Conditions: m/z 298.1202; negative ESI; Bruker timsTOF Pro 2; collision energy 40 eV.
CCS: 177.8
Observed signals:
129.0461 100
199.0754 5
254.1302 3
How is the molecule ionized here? [M-H]-. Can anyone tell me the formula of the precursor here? C16H16N3O3-. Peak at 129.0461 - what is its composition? C8H5N2-. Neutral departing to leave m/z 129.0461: C8H11NO3. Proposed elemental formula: C16H17N3O3. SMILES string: CC1CCC(C(=O)O)CN1C(=O)c1ccc2nccnc2c1.
